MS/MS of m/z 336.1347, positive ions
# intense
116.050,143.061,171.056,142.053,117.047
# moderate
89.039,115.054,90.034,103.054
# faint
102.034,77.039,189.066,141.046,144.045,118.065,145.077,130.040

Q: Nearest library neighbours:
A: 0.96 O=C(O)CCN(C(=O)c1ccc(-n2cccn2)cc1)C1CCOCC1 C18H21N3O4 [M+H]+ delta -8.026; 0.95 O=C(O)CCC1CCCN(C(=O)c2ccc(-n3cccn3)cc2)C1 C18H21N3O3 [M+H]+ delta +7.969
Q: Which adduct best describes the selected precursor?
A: [M+H]+
Q: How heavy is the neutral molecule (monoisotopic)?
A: 335.1270
Q: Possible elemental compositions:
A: C19H17N3O3 (+1.3 ppm), C17H19F2N3S (+1.9 ppm), C16H27Cl2NS (+9.8 ppm); 60 CHNOPSFCl formulas within 10 ppm
Q: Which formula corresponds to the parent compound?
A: C19H17N3O3
Q: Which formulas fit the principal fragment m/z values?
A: 171.056 C10H7N2O+, 143.061 C9H7N2+, 116.050 C8H6N+
Q: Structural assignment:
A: O=C(NCC(C(=O)O)c1ccccc1)c1ccc(-n2cccn2)cc1
Q: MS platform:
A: Bruker timsTOF Pro 2
Q: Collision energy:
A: 60 eV
Q: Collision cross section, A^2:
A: 180.9
